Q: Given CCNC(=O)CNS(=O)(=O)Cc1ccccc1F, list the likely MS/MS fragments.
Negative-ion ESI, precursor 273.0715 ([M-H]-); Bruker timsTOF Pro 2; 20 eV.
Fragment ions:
#m/z;Intensity;Annotation
109.046;22;C7H6F-
146.016;13;C4H6N2O2S-
164.026;12;C4H8N2O3S-
173.007;36;
177.103;19;
205.098;100;
273.071;18;C11H14FN2O3S-
